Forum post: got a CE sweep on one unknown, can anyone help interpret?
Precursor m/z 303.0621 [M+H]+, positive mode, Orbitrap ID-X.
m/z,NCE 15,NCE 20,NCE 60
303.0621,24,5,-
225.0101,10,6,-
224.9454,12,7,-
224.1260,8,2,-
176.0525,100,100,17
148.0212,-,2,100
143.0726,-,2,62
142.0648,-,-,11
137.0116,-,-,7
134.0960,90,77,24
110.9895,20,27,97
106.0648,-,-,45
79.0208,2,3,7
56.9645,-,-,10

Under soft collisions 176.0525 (C10H10NS+) leads; under hard collisions 148.0212 (C8H6NS+) leads.
Give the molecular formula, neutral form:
C15H14N2OS2
Report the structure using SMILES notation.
O=C(NC(=S)N1CCCc2ccccc21)c1cccs1
